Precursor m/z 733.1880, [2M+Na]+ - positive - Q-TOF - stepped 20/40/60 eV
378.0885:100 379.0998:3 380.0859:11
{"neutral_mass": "355.0991", "formula": "C18H17N3O3S", "fragments": "378.0885 C18H17N3NaO3S+"}
